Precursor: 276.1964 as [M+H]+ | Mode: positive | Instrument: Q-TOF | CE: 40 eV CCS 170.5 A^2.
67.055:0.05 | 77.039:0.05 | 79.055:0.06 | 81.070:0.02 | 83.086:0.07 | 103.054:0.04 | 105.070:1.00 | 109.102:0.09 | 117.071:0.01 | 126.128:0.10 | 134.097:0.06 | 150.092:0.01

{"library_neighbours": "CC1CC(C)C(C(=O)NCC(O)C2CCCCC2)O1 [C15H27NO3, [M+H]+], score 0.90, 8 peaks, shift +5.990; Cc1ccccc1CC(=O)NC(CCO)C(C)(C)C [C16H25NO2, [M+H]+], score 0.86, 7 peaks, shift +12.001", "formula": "C17H25NO2", "smiles": "Cc1cccc(CC(=O)NCC(O)C2CCCCC2)c1"}
